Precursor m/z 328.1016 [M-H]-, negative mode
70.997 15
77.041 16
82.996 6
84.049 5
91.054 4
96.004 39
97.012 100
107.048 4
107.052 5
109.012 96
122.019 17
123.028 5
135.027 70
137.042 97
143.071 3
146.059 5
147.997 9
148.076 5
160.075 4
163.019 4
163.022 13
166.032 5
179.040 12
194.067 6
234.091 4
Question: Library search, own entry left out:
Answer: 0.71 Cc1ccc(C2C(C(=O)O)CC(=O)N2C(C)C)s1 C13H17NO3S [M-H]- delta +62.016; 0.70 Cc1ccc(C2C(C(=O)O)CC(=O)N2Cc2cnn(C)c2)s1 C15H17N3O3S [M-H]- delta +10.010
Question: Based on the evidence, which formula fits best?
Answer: C18H19NO3S
Question: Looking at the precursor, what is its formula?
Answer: C18H18NO3S-
Question: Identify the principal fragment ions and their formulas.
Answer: 137.042 C8H9S-; 109.012 C6H5S-; 97.012 C5H5S-
Question: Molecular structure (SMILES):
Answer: Cc1ccsc1C1CC1C(=O)N(C)Cc1ccc(C(=O)O)cc1
Question: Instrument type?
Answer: Bruker timsTOF Pro 2
Question: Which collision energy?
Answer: 60 eV
Question: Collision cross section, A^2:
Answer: 181.5
